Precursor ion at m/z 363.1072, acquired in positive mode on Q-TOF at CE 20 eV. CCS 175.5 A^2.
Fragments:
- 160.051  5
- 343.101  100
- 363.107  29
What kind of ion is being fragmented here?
[M+H]+
Formula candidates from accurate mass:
C17H13F3N4O2 (+2.4 ppm), C12H14ClF3N8 (+4.7 ppm), C14H26Cl2FO3P (+5.1 ppm), C10H19FN2O11 (+7.3 ppm); 121 CHNOPSFCl formulas within 10 ppm
What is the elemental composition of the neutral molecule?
C17H13F3N4O2
Peak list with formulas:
343.101 C17H13F2N4O2+, 160.051 C8H6N3O+
Structure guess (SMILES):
Cn1nnc2cc(C(=O)N3CCOc4ccc(C(F)(F)F)cc43)ccc21
